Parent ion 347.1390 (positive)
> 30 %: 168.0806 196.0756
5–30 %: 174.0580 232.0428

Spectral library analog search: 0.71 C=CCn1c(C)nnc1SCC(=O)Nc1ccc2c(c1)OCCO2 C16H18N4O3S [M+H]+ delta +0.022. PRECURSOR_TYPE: [M+H]+. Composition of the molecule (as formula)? C21H18N2O3. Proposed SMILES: O=C(C)Nc1cccc(OC(=O)N(c2ccccc2)c2ccccc2)c1. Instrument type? Orbitrap ID-X. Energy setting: NCE 30%.
